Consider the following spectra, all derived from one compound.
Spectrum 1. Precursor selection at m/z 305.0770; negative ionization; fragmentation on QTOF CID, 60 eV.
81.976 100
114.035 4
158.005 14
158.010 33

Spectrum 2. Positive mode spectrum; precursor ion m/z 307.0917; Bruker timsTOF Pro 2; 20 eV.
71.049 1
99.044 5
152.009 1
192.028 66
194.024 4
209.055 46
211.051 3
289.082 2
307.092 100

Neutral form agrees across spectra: 306.0843 from 305.0770 as [M-H]-; 306.0844 from 307.0917 as [M+H]+.
formula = C15H15FN2O2S
fragments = from the [M+H]+ precursor, 209.055 C10H10FN2S+; 192.028 C10H7FNS+; 99.044 C5H7O2+
smiles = O=C(NCc1nc(-c2ccccc2F)cs1)C1CCOC1
name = N-{[4-(2-fluorophenyl)-1,3-thiazol-2-yl]methyl}oxolane-3-carboxamide
